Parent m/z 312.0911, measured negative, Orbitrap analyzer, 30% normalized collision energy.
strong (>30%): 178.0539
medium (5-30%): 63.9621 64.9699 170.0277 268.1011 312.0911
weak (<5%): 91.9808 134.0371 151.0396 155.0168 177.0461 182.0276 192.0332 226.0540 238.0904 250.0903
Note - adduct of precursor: [M-H]-
Top-ranked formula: C14H19NO5S
Connectivity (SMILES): O=C(O)c1ccc(CS(=O)(=O)NCCC2CCCO2)cc1
